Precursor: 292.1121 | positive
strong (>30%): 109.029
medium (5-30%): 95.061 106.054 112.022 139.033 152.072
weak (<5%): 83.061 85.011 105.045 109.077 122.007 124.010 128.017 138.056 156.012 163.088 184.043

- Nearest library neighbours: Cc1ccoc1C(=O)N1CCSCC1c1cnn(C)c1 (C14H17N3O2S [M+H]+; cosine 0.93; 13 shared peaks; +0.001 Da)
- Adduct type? [M+H]+
- What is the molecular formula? C14H17N3O2S
- Fragmentation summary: 139.033 C6H7N2S+; 112.022 C5H6NS+; 109.029 C6H5O2+; 106.054 C6H6N2+; 95.061 C5H7N2+
- Name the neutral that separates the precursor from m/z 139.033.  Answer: C8H11NO2
- Structure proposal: n1(C)cc(C2CSCCN2C(=O)c2ccc(C)o2)cn1
- MS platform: Bruker timsTOF Pro 2
- CE: 40 eV
- CCS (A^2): 171.4
